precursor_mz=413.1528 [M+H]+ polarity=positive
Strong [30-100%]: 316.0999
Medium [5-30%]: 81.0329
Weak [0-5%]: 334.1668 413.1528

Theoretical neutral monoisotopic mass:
412.1457
Molecular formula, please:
C22H24N2O4S
Major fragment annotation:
316.0999 C17H18NO3S+, 81.0329 C5H5O+
Enter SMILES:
Cc1ccc(N(Cc2ccc(C(=O)NCc3ccco3)cc2)S(C)(=O)=O)cc1C
MS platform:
Orbitrap ID-X
Which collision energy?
20% (normalized)
